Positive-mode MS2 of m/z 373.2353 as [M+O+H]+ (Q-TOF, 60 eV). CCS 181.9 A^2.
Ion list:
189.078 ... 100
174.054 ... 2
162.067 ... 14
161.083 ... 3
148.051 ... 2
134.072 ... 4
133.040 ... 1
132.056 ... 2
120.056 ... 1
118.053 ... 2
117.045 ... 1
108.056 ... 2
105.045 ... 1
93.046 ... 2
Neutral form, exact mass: 356.2325
Which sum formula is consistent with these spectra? C19H28N6O
Major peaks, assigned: 189.078 C9H9N4O+, 162.067 C8H8N3O+, 134.072 C7H8N3+
m/z 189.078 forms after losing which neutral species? C10H20N2O
Proposed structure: O=C(c1c(C)nn(C)c1-n1cccn1)N1CCCC(N2CCCC2)CC1
